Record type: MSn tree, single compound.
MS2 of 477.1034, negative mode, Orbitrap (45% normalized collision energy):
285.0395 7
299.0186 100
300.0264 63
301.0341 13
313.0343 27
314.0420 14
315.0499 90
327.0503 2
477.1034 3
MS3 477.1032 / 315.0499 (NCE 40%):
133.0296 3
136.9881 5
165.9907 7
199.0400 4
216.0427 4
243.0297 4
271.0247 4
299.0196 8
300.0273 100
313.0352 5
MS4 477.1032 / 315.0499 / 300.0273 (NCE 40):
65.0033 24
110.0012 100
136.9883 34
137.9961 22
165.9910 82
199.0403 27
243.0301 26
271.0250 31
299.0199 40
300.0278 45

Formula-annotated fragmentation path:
C22H21O12-, minus C6H10O5 gives C16H11O7-, minus CH3 gives C15H8O7-
adduct	[M-H]-
formula	C22H22O12
class	Phenylpropanoids and polyketides > Flavonoids
smiles	COc1c(OC2OC(CO)C(O)C(O)C2O)cc2oc(-c3ccc(O)c(O)c3)cc(=O)c2c1O
name	Nepitrin
reported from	Salvia rosmarinus, Pentanema britannicum, Salvia officinalis, Salvia tomentosa and others
